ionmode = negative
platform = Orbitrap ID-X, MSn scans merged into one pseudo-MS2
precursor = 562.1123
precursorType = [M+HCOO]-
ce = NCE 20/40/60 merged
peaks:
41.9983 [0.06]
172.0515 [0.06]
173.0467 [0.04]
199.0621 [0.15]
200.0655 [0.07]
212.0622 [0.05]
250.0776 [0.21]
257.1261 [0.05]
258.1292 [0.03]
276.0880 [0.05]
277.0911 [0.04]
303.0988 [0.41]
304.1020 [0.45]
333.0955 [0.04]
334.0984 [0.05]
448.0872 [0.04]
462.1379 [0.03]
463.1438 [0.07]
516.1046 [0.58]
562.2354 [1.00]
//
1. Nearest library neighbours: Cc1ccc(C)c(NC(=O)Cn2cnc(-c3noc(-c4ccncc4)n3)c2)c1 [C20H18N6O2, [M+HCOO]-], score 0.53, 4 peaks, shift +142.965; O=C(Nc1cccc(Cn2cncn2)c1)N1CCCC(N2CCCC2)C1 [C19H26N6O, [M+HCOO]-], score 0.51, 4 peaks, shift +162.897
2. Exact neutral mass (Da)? 517.1137
3. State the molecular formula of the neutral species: C25H14F7N5
4. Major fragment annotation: 516.1046 C25H13F7N5-
5. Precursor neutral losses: CH2O2 (formic acid from the adduct) to 516.1046
6. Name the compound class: Organoheterocyclic compounds > Diazines > Pyridazines and derivatives
7. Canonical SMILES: FC(F)(F)c1cc(C(F)(F)F)ccc1-c1ccc(Cn2ccc3nc(-c4ccccc4F)nc-3c2)nn1
8. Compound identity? Tegobuvir
